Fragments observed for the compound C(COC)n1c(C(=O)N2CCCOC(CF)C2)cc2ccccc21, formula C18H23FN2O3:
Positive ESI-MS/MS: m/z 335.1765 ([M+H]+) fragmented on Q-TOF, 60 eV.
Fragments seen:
strong [above 30% of base peak]:
115.055 [C9H7+], 170.061, 142.066 [C7H9FNO+], 116.053 [C5H7FNO+]
medium [5-30%]:
130.066 [C9H8N+], 91.055 [C4H8FO+], 144.080 [C10H10N+], 140.050 [C10H6N+], 144.045 [C6H7FNO2+], 158.060 [C10H8NO+], 89.039, 174.092 [C11H12NO+], 159.067 [C10H9NO+], 154.066, 141.057 [C10H7N+]
weak [below 5%]:
102.035 [C4H5FNO+]
